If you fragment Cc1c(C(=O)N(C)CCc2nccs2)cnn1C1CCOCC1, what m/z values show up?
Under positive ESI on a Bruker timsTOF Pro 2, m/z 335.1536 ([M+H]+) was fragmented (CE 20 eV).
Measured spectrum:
>30%: 193.0976 [C10H13N2O2+] 335.1531 [C16H23N4O2S+] | 5-30%: 224.1392 [C11H18N3O2+] 112.0217 [C5H6NS+] | <5%: 109.0397 [C5H5N2O+]
Collision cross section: 184.3
